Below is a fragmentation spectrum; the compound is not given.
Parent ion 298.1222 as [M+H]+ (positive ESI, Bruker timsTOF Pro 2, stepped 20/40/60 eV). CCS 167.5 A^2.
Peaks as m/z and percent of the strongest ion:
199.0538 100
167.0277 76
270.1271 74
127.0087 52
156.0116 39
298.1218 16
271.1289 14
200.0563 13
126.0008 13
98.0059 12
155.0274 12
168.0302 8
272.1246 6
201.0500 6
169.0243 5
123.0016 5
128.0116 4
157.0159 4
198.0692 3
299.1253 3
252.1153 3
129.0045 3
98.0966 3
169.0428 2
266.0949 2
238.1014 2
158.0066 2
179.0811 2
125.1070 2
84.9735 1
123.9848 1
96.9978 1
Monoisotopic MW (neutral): 297.1147
Base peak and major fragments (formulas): 270.1271 C12H20N3O2S+, 199.0538 C8H11N2O2S+, 167.0277 C7H7N2OS+, 156.0116 C6H6NO2S+, 155.0274 C6H7N2OS+, 127.0087 C5H5NOS+, 126.0008 C5H4NOS+, 98.0059 C4H4NS+
What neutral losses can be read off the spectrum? CO (carbon monoxide) to 270.1271
Assigned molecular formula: C13H19N3O3S
What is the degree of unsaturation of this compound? 6
Structural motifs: amide, lactam, methoxy, piperazine, thiazole
Name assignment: 4-[2-(methoxymethyl)-1,3-thiazole-4-carbonyl]-3-(propan-2-yl)piperazin-2-one
SMILES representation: COCc1nc(C(=O)N2CCNC(=O)C2C(C)C)cs1
